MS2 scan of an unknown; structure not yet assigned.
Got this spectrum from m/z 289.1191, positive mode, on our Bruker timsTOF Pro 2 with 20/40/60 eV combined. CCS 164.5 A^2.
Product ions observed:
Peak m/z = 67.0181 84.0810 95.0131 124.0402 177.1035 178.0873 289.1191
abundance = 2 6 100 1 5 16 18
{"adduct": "[M+H]+", "formula": "C15H16N2O4", "groups": "amide, piperidine, furan", "smiles": "c1cocc1C(=O)N1CCC(NC(=O)c2ccoc2)CC1"}
